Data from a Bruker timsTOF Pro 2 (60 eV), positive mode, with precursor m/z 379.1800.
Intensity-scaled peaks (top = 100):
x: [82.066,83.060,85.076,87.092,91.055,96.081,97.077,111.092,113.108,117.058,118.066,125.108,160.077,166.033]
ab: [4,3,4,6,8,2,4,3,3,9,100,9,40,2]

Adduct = [M+H]+
Candidate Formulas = C18H32ClO4P (+0.1 ppm), C18H26N4O3S (+0.4 ppm), C11H20F6N8 (+3.2 ppm), C22H28ClFO2 (-9.2 ppm), C15H22N8O4 (-9.7 ppm); 83 CHNOPSFCl formulas within 10 ppm
Formula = C18H26N4O3S
Fragments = 160.077 C10H10NO+; 125.108 C7H13N2+; 118.066 C8H8N+; 117.058 C8H7N+; 91.055 C7H7+
Groups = amide; secondary amine; tertiary amine; sulfonamide; benzene ring; piperazine; pyrrolidine
Name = 1-(6-{[3-(piperazin-1-yl)pyrrolidin-1-yl]sulfonyl}-2,3-dihydro-1H-indol-1-yl)ethan-1-one
Smiles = CC(=O)N1CCc2ccc(S(=O)(=O)N3CCC(N4CCNCC4)C3)cc21
